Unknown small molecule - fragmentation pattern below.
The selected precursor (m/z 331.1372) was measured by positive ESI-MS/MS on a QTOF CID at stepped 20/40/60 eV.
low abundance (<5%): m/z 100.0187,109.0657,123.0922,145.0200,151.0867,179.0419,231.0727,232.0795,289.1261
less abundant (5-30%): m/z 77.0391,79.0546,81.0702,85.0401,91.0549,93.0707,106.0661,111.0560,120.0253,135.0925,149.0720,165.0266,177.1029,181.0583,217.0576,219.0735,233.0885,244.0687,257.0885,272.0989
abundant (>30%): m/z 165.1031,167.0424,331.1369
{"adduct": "[M+H]+", "formula": "C17H16F2N4O", "smiles": "Cc1nnc(C2CC23CCN(c2c(F)cc(C#N)cc2F)CC3)o1", "name": "3,5-difluoro-4-[1-(5-methyl-1,3,4-oxadiazol-2-yl)-6-azaspiro[2.5]octan-6-yl]benzonitrile"}
